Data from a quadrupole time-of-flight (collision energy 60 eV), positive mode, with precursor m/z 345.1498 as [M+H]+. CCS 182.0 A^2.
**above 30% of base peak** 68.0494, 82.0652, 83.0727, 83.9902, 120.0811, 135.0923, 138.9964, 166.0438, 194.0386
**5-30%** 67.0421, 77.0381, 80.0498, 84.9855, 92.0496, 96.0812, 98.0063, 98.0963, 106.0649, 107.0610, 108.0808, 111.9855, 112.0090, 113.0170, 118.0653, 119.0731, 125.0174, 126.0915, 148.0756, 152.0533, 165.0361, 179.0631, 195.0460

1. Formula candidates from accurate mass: C10H19F3N6O4 (+1.6 ppm), C16H20N6OS (+1.7 ppm), C16H17FN6O2 (+8.2 ppm); 67 CHNOPSFCl formulas within 10 ppm
2. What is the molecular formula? C16H20N6OS
3. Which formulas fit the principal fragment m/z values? 135.0923 C8H11N2+; 120.0811 C8H10N+; 83.0727 C5H9N+; 82.0652 C5H8N+; 68.0494 C4H6N+
4. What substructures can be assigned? tertiary amine; pyrrolidine; pyrazole; pyrimidine
5. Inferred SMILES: CCc1nn2c(=O)cc(CN3CCCC3Cn3cccn3)nc2s1
